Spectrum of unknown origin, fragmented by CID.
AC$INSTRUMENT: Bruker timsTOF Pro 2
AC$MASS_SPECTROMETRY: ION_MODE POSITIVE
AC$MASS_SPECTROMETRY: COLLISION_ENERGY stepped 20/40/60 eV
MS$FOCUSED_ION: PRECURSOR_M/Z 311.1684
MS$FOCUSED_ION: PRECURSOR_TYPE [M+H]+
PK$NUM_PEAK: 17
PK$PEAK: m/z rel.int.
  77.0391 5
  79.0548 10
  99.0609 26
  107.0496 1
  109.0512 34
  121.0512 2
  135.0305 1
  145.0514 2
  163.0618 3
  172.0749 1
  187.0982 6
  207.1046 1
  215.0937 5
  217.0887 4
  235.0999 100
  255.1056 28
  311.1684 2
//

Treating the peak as [M+H]+ leaves a neutral of 311.1684 - 1.0073 = 310.1611 Da.
Accurate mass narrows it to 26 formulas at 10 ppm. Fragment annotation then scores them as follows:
C17H24ClFN2 -0.3 ppm, 96%
C15H20F2N4O +2.0 ppm, 96%
C18H19FN4 +5.6 ppm, 96%
C8H17F3N10 +6.9 ppm, 96%
Both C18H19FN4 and C15H20F2N4O rationalize the MS/MS pattern to the same extent, and the correct formula is C15H20F2N4O (+2.0 ppm, RDBE 7).
Main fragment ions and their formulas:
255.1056 C11H13F2N4O+, loss of butene (C4H8)
235.0999 C11H12FN4O+, loss of C4H9F
109.0512 C4H5N4+, loss of C11H16F2O
99.0609 C6H8F+, loss of C9H13FN4O
79.0548 C6H7+, loss of C9H14F2N4O
Matched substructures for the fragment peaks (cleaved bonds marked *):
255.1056 *n1cc(C#N)c(NC(=O)C2CCC(F)(F)CC2)n1
109.0512 *Nc1nn(*)cc1C#N
Pretty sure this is N#Cc1cn(C(C)(C)C)nc1NC(=O)C1CCC(F)(F)CC1 - formula checks out as C15H20F2N4O.
